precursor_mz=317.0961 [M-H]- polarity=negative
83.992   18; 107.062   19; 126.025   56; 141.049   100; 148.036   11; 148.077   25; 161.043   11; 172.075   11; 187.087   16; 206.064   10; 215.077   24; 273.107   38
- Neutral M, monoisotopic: 318.1038
- Candidate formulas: C16H18N2O3S (-1.4 ppm), C10H23ClN2O5S (+5.5 ppm), C11H24ClFN2OS2 (+9.8 ppm); 65 CHNOPSFCl formulas within 10 ppm
- From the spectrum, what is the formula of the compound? C16H18N2O3S
- Assign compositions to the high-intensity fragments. 273.107 C15H17N2OS-; 172.075 C11H10NO-; 148.077 C9H10NO-; 141.049 C6H9N2S-; 126.025 C5H6N2S-; 83.992 C3H2NS-
- Translate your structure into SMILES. CC(C)(NC(=O)CCc1ccc(C(=O)O)cc1)c1nccs1
- Which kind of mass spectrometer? Bruker timsTOF Pro 2
- Which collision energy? 40 eV
- CCS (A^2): 173.4
